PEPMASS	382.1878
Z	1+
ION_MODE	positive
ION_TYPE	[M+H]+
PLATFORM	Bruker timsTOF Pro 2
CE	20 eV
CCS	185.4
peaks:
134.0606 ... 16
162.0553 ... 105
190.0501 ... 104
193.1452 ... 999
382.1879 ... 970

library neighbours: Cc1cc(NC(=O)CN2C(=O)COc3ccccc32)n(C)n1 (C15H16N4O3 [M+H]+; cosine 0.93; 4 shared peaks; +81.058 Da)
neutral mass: 381.1801
candidate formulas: C20H23N5O3 (+1.1 ppm), C16H27F3N3O2P (+3.2 ppm), C15H32ClN5S2 (+4.6 ppm), C14H28ClN5O5 (+6.9 ppm), C18H30F3NS2 (+8.8 ppm); 59 CHNOPSFCl formulas within 10 ppm
formula: C20H23N5O3
name: 4-{2-[3-(5-cyclopropyl-1H-1,2,4-triazol-3-yl)piperidin-1-yl]-2-oxoethyl}-3,4-dihydro-2H-1,4-benzoxazin-3-one
smiles: O=C(CN1C(=O)COc2ccccc21)N1CCCC(c2n[nH]c(C3CC3)n2)C1
